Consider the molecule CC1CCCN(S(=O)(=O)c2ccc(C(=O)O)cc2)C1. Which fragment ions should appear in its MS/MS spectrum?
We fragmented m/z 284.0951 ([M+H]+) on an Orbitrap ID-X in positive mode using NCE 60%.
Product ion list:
    44.049, 48 [C2H6N+]
    55.054, 9 [C4H7+]
    56.049, 13 [C3H6N+]
    65.038, 12 [C5H5+]
    70.065, 11 [C4H8N+]
    84.080, 100 [C5H10N+]
    98.096, 43 [C6H12N+]
